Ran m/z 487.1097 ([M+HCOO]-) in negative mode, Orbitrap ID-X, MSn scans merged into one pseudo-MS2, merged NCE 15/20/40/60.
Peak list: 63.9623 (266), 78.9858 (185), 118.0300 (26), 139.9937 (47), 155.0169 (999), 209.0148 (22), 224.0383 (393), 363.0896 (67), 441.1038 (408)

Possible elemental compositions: C21H19FN4O4S (+0.9 ppm), C13H23F5N4O3S2 (-3.8 ppm), C15H27ClF3O7P (-4.5 ppm), C22H20FN2O5P (+4.8 ppm); 160 CHNOPSFCl formulas within 5 ppm
From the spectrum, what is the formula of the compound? C21H19FN4O4S
Interpreted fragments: 441.1038 C21H18FN4O4S-, 224.0383 C10H10NO3S-, 155.0169 C7H7O2S-, 78.9858 CH3O2S-, 63.9623 O2S-
Structure, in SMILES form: CC1(c2ccc(S(C)(=O)=O)cc2)NC(=O)N(Cc2ccn(-c3ccccc3F)n2)C1=O
